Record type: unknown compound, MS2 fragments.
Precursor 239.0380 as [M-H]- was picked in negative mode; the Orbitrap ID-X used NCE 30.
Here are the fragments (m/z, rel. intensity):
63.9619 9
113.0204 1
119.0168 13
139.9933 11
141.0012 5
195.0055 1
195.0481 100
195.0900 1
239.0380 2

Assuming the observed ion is [M-H]-, M is 239.0380 + 1.0073 = 240.0453 Da.
Formula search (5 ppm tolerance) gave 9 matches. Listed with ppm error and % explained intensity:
C11H12O4S -1.5 ppm, 99%
C6H13ClN4O2S +2.1 ppm, 27%
C9H6F2N4O2 -2.5 ppm, 72%
m/z 139.9933 -> C6H4O2S- (from C11H12O4S); no match within C9H6F2N4O2.
Top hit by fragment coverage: C11H12O4S [-1.5 ppm, RDBE 6]
Major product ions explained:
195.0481 C10H11O2S-, loss of carbon dioxide (CO2)
141.0012 C6H5O2S-, loss of C5H6O2
139.9933 C6H4O2S-, loss of C5H7O2
119.0168 C4H7O2S-, loss of C7H4O2
63.9619 O2S-, loss of C11H11O2
Matched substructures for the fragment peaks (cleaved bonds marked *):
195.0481 *c1ccc(S(=O)(=O)C2CCC2)cc1
141.0012 *c1ccc(S(*)(=O)=O)cc1
139.9933 *c1ccc(S(*)(=O)=O)cc1
119.0168 *S(=O)(=O)C1CCC1
Confirmed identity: 4-(cyclobutanesulfonyl)benzoic acid, C11H12O4S, OC(=O)c1ccc(S(=O)(=O)C2CCC2)cc1
